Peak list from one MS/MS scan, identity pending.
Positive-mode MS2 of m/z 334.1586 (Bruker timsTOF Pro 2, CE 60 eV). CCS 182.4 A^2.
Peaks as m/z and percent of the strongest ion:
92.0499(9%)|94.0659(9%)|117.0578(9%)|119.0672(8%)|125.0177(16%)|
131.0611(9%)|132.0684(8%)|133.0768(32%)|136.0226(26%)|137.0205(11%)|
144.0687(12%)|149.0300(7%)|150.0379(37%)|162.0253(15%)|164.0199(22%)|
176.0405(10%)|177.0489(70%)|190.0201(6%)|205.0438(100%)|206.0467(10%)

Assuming [M+H]+, subtracting the adduct gives 334.1586 - 1.0073 = 333.1513 Da for the neutral.
46 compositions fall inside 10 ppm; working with C17H23N3O2S (+0.7 ppm; RDBE 8).
My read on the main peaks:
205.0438 C10H9N2OS+, loss of C7H15NO
177.0489 C9H9N2S+, loss of C8H15NO2
162.0253 C8H6N2S+, loss of C9H18NO2
144.0687 C9H8N2+, loss of C8H16NO2S
133.0768 C8H9N2+, loss of C9H15NO2S
The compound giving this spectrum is N-[2-(hydroxymethyl)-2-methylcyclopentyl]-2,5-dimethyl-1-(1,3-thiazol-2-yl)-1H-pyrrole-3-carboxamide, C17H23N3O2S, SMILES Cc1cc(C(=O)NC2CCCC2(C)CO)c(C)n1-c1nccs1.
The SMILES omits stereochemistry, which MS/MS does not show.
